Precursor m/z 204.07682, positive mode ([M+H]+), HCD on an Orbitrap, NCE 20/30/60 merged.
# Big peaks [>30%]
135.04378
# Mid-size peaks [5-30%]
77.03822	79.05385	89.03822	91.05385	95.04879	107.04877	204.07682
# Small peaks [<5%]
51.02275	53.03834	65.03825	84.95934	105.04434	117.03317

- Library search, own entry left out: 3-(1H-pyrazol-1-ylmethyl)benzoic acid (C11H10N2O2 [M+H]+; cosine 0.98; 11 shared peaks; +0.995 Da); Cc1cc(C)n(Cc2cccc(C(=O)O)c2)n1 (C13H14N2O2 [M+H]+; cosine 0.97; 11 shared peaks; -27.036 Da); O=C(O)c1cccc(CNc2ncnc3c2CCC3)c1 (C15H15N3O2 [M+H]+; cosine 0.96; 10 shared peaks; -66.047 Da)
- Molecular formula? C10H9N3O2
- Major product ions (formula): 135.04378 C8H7O2+, 107.04877 C7H7O+, 95.04879 C6H7O+, 79.05385 C6H7+, 77.03822 C6H5+
- Loss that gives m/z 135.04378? C2H3N3
- Deduced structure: O=C(O)c1cccc(Cn2cncn2)c1
